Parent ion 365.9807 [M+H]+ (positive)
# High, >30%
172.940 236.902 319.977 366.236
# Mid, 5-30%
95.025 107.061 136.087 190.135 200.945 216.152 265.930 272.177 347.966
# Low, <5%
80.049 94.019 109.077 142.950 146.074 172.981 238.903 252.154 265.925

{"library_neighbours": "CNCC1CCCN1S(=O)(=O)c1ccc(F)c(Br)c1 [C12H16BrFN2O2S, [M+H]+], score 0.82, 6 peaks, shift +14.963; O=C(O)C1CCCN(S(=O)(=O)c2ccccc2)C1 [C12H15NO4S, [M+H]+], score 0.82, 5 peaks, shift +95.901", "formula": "C12H13BrFNO4S", "precursor_ion": "C12H14BrFNO4S+", "neutral_losses": "CH2O2 (formic acid (or H2O + CO)) to 319.977", "rdbe": "6", "smiles": "O=C(O)C1CCCN(S(=O)(=O)c2ccc(Br)c(F)c2)C1", "instrument": "Bruker timsTOF Pro 2", "collision_energy": "stepped 20/40/60 eV", "ccs": "165.9"}
